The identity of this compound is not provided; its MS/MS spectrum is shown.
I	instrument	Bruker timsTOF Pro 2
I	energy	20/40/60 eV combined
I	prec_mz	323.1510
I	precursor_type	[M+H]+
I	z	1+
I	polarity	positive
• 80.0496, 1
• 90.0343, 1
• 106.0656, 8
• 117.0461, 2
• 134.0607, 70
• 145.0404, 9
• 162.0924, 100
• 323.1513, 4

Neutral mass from [M+H]+: 323.1510 - 1.0073 = 322.1437 Da.
39 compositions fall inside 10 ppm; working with C18H18N4O2 (+2.3 ppm; RDBE 12).
Annotated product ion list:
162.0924 C10H12NO+, loss of C8H7N3O
145.0404 C8H5N2O+, loss of C10H14N2O
134.0607 C8H8NO+, loss of C10H11N3O
106.0656 C7H8N+, loss of C11H11N3O2
Observed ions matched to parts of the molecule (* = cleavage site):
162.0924 *C1CCCOC1c1ccncc1
145.0404 *C(=O)c1cccc2cn[nH]c12
134.0607 *CCOC(*)c1ccncc1
It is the C18H18N4O2 compound drawn as O=C(NC1CCCOC1c1ccncc1)c1cccc2cn[nH]c12.
